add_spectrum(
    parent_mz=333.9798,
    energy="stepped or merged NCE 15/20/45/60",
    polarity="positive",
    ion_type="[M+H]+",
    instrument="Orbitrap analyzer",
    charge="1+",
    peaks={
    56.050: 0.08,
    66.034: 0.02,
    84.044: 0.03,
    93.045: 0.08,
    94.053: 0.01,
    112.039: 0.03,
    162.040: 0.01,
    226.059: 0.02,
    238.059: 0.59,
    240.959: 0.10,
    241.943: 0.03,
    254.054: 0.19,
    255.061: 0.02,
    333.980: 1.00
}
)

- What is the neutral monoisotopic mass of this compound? 332.9725
- Which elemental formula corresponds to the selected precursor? C11H8BrF3N3O+
- Exercise: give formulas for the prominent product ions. 254.054 C11H7F3N3O+; 240.959 C6H5BrF3N2+; 238.059 C11H7F3N3+
- What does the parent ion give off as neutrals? BrH (hydrogen bromide) to 254.054
- Composition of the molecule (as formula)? C11H7BrF3N3O
- What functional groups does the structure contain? phenol, aniline nitrogen, pyridine, trifluoromethyl, aryl bromide
- Which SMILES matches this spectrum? Oc1cccnc1Nc1ncc(C(F)(F)F)cc1Br
